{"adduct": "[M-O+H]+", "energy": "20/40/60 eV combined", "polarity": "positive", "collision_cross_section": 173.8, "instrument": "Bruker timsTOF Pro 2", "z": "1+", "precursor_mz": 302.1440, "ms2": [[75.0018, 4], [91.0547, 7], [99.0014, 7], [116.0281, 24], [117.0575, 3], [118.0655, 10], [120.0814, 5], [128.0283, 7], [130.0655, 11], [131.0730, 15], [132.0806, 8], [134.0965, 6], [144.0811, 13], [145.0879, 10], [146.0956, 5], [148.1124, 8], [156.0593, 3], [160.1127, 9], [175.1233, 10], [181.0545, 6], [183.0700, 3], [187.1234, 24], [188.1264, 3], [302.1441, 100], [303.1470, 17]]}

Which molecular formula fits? C15H19N5OS. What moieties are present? aniline nitrogen; urea; benzene ring. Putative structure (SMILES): Cc1nnc(NC(=O)N2Cc3ccccc3N(C)CC2C)s1.
